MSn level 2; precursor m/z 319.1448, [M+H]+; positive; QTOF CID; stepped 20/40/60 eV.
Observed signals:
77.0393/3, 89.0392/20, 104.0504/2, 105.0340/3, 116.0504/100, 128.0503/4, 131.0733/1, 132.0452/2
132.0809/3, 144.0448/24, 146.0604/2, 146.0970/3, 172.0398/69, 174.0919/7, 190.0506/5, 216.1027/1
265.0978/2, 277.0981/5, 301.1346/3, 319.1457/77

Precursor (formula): C20H19N2O2+
The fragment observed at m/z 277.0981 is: C17H13N2O2+
Name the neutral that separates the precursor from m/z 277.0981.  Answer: C3H6
Substructure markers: 77.0393 = phenyl
Identify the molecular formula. C20H18N2O2
Identify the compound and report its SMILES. C1Cc2ccccc2N(C(=O)c2coc(-c3ccccc3)n2)C1C
Name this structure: 2-methyl-1-(2-phenyl-1,3-oxazole-4-carbonyl)-1,2,3,4-tetrahydroquinoline
